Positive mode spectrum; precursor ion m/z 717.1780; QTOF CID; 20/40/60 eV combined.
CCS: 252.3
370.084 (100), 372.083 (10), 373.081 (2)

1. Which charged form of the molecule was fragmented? [2M+Na]+
2. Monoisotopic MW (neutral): 347.0940
3. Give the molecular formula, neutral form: C16H17N3O4S
